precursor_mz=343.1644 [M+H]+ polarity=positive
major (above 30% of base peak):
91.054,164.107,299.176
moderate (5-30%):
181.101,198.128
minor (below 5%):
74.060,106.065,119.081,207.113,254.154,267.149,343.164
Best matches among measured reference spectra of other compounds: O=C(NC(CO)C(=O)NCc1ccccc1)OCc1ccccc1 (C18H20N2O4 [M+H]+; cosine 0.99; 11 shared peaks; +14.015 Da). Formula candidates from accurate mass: C19H22N2O4 (-2.4 ppm), C12H27FN4O2S2 (+3.4 ppm), C19H28ClFS (-3.8 ppm); 26 CHNOPSFCl formulas within 5 ppm. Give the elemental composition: C19H22N2O4. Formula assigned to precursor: C19H23N2O4+. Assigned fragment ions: 299.176 C18H23N2O2+; 267.149 C17H19N2O+; 164.107 C10H14NO+; 91.054 C7H7+; 74.060 C3H8NO+. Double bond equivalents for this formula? 10. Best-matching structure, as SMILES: COCC(NC(=O)OCc1ccccc1)C(=O)NCc1ccccc1. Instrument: Orbitrap ID-X. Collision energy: NCE 15.
